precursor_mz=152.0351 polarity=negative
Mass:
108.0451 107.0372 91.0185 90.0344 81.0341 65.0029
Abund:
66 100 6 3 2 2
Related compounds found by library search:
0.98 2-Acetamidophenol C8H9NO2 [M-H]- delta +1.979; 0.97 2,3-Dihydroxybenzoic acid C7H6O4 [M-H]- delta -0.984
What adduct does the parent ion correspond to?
[M-H]-
Formulas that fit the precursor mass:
C5H9F2NS (0.0 ppm), C7H7NO3 (-1.4 ppm)
Formula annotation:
C7H7NO3
What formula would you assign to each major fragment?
108.0451 C6H6NO-; 107.0372 C6H5NO-; 91.0185 C6H3O-
Identify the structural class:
Benzene and substituted derivatives / Benzoic acids and derivatives
SMILES:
Nc1cc(C(=O)O)ccc1O
Name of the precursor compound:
3-Amino-4-hydroxybenzoic acid
In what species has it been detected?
Streptomyces griseus
Instrument:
Orbitrap ID-X
CE:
NCE 60
